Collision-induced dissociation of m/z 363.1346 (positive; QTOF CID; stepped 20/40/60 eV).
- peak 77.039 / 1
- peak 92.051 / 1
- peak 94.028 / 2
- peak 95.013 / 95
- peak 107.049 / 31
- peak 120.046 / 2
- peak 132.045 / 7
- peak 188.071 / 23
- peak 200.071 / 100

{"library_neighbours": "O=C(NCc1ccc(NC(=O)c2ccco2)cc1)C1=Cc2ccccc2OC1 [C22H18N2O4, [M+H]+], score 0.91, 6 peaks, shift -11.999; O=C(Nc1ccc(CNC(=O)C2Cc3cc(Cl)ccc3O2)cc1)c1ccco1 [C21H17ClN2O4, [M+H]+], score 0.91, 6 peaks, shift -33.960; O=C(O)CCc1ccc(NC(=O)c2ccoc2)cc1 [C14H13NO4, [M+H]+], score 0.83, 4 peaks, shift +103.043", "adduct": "[M+H]+", "candidate_formulas": "C21H18N2O4 (+1.8 ppm), C13H22F4N2O3S (-3.9 ppm), C11H16F6N6O (-4.6 ppm), C9H24ClFN8S2 (+9.8 ppm); 107 CHNOPSFCl formulas within 10 ppm", "formula": "C21H18N2O4", "rdbe": "14", "smiles": "O=C(Nc1ccc(CNC(=O)C2Cc3ccccc3O2)cc1)c1ccco1", "name": "N-{[4-(furan-2-amido)phenyl]methyl}-2,3-dihydro-1-benzofuran-2-carboxamide"}
